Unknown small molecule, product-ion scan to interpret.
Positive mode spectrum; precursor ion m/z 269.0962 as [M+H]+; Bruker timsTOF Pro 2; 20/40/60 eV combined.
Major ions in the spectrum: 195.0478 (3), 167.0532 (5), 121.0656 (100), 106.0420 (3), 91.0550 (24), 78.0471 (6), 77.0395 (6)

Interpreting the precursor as [M+H]+ gives M = 269.0962 - 1.0073, i.e. 268.0889 Da.
formula_candidates=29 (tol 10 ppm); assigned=C12H16N2O3S; error=+2.8 ppm; rdbe=6
Going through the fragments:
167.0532 C9H11OS+, loss of C3H6N2O2
121.0656 C8H9O+, loss of C4H8N2O2S
106.0420 C7H6O+, loss of C5H11N2O2S
91.0550 C7H7+, loss of C5H10N2O3S; benzyl/tropylium
78.0471 C6H6+, loss of C6H11N2O3S
77.0395 C6H5+, loss of C6H12N2O3S; phenyl
Bond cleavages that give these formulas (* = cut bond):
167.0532 *CSCc1cccc(OC)c1
121.0656 *Cc1cccc(OC)c1
106.0420 *c1cccc(OC)c1
91.0550 *Cc1cccc(*)c1
Match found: C12H16N2O3S / CNC(=O)NC(=O)CSCc1cccc(OC)c1
